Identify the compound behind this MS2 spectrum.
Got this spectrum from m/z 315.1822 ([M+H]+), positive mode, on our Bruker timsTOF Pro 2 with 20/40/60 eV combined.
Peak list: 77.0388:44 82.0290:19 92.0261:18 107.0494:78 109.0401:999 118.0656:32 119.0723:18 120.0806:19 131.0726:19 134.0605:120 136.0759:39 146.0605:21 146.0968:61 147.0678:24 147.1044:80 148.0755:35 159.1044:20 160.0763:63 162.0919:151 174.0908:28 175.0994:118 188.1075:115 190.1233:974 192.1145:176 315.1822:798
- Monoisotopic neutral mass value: 314.1743
- Elemental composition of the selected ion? C17H23N4O2+
- Annotate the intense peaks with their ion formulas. 192.1145 C10H14N3O+; 190.1233 C12H16NO+; 109.0401 C5H5N2O+
- What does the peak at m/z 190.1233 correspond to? C12H16NO+
- Precursor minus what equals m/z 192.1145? C7H9NO
- Are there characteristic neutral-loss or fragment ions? 77.0388 = phenyl
- What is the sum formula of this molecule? C17H22N4O2
- Double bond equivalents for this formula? 9
- What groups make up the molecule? amide; methoxy; aniline nitrogen; benzene ring; piperidine; pyrazole
- Identified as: N-[1-(3-methoxyphenyl)piperidin-3-yl]-1-methyl-1H-pyrazole-4-carboxamide
- Connectivity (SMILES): COc1cccc(N2CCCC(NC(=O)c3cnn(C)c3)C2)c1
